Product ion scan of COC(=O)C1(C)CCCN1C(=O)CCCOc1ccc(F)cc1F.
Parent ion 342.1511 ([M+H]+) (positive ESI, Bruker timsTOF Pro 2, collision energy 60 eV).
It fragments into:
+++ (>30%): m/z 84.0809 [C5H10N+]
++ (5-30%): m/z 101.0201 [C5H3F2+] / 113.0200 [C6H3F2+] / 115.0356 [C6H5F2+] / 129.0151 [C6H3F2O+] / 143.0311 [C7H5F2O+]
+ (<5%): m/z 82.0654 [C5H8N+] / 95.0295 [C6H4F+]
